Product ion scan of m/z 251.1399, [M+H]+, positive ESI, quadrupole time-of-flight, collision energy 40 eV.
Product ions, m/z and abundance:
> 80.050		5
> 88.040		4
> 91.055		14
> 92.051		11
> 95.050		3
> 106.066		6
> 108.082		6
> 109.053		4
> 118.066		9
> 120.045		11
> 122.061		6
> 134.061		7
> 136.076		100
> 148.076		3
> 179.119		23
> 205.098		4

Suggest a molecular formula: C13H18N2O3. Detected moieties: phenol, aniline nitrogen, carbamate, benzene ring, piperazine. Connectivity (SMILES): CCOC(=O)N1CCN(c2ccccc2O)CC1.
